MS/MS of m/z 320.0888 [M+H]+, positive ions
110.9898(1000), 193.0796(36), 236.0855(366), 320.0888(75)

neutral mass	319.0813
formula	C15H17N3OS2
fragments	236.0855 C11H14N3OS+, 193.0796 C10H13N2S+, 110.9898 C5H3OS+
smiles	O=C(c1cccs1)N1CCC(c2nnc(C3CC3)s2)CC1
instrument	Orbitrap ID-X
collision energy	NCE 30
